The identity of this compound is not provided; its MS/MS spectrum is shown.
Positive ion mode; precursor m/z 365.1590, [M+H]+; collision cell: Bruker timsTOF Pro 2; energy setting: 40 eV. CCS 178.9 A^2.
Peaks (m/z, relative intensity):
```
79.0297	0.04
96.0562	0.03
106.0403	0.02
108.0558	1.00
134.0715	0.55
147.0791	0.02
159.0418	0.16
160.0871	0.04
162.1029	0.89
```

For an [M+H]+ ion, the uncharged species has mass 365.1590 - 1.0073 = 364.1517 Da.
Entry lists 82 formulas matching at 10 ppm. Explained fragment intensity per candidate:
C18H19F3N4O +1.7 ppm, 100%
C16H16N10O +2.4 ppm, 100%
C16H24N6S2 +3.7 ppm, 100%
Fragment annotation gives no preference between C18H19F3N4O and C16H16N10O; C18H19F3N4O is the formula (+1.7 ppm, RDBE 10).
Explained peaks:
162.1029 C9H12N3+, loss of C9H8F3NO
160.0871 C9H10N3+, loss of C9H10F3NO
159.0418 C8H6F3+, loss of C10H14N4O
134.0715 C7H8N3+, loss of C11H12F3NO
108.0558 C5H6N3+, loss of C13H14F3NO
Rough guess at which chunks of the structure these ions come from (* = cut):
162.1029 *C1CCN(c2ncccn2)CC1
160.0871 *C1CCN(c2ncccn2)CC1
159.0418 *Cc1ccc(C(F)(F)F)cc1
Result: N-[1-(pyrimidin-2-yl)piperidin-4-yl]-2-[4-(trifluoromethyl)phenyl]acetamide | C18H19F3N4O | c1cc(C(F)(F)F)ccc1CC(=O)NC1CCN(c2ncccn2)CC1
